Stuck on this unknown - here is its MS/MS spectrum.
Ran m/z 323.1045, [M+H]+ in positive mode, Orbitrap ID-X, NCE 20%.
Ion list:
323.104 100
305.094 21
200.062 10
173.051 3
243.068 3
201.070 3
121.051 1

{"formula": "C16H11FN6O", "class": "Diazanaphthalenes / Benzodiazines", "smiles": "O=C(NNc1nc2cc(F)ccc2n2cccc12)c1cnccn1"}
